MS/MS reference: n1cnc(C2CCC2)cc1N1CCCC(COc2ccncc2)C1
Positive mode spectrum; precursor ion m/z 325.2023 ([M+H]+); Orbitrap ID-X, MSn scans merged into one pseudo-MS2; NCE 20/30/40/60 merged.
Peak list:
tall (> 30 %): 230.1652, 202.1338, 148.0868
medium (5–30 %): 325.2024, 216.1495, 176.1182, 134.0711, 133.0759, 78.0337, 65.0385
short (≤ 5 %): 162.1024, 51.0229
